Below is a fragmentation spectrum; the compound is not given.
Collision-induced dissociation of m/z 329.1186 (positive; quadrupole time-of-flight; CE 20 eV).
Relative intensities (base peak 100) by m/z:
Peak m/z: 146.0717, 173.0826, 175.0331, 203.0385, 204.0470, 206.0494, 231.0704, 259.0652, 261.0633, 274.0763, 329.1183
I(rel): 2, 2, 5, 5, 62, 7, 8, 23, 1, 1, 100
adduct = [M+H]+
formula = C15H16N6OS
smiles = CCc1noc(C(C)Sc2nnc3n(C)c4ccccc4n23)n1
